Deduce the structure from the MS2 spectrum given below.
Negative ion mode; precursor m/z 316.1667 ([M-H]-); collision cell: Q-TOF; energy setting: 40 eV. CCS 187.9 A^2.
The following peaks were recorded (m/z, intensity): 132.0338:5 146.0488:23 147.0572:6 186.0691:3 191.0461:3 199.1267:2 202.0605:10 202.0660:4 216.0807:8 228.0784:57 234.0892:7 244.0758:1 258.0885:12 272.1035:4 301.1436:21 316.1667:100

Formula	C17H23N3O3
Groups	amide; benzene ring; morpholine; imidazole
Smiles	CC(C)CC1COCCN1C(=O)c1ccc2c(c1)[nH]c(=O)n2C
